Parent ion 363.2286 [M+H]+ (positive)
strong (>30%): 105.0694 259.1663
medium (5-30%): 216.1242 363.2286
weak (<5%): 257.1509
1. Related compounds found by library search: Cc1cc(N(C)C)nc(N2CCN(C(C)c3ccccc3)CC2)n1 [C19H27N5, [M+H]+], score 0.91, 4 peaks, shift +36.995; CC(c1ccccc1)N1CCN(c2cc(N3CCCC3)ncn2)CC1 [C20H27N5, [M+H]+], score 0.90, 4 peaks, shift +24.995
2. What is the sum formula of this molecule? C21H26N6
3. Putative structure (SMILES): Cc1cc(C)n(-c2cc(N3CCN(C(C)c4ccccc4)CC3)ncn2)n1
4. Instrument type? Orbitrap ID-X
5. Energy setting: 30% (normalized)
